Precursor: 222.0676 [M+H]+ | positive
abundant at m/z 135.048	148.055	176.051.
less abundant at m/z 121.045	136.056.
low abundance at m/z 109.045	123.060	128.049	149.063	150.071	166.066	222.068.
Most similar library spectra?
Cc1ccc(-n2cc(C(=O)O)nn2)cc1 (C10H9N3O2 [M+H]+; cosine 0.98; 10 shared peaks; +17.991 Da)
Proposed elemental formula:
C10H8FN3O2
Q: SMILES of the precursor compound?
Cc1cc(F)ccc1-n1cc(C(=O)O)nn1
Instrument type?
Orbitrap ID-X
Energy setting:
30% (normalized)
